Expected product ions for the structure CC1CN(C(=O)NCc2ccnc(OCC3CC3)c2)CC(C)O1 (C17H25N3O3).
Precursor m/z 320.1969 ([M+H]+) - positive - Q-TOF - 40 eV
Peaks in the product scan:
80.0508	33
81.0710	33
84.0456	49
98.0975	839
108.0456	31
116.1080	608
133.0402	95
142.0872	72
151.0508	999
205.0977	22
266.1508	103
CCS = 184.8
